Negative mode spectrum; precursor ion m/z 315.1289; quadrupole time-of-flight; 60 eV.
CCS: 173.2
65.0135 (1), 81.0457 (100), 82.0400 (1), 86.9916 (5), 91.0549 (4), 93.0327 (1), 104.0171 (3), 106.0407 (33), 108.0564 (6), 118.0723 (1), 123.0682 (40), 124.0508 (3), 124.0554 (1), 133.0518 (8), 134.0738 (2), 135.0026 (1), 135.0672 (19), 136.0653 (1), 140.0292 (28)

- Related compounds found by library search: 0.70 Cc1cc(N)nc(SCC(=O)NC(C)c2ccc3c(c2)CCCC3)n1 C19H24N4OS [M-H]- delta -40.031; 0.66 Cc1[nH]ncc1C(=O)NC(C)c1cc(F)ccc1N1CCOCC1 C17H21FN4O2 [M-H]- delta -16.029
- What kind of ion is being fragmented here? [M-H]-
- Formula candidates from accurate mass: C16H26ClO2P (+0.9 ppm), C16H20N4OS (+1.2 ppm), C11H24O10 (-2.4 ppm), C13H27ClFO3P (-2.7 ppm), C8H16F4N8O (-6.8 ppm); 42 CHNOPSFCl formulas within 10 ppm
- MolecularFormula: C16H20N4OS
- Which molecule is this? 2-[(4-amino-6-methylpyrimidin-2-yl)sulfanyl]-N-(2-phenylethyl)propanamide
- What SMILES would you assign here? Cc1cc(N)nc(SC(C)C(=O)NCCc2ccccc2)n1
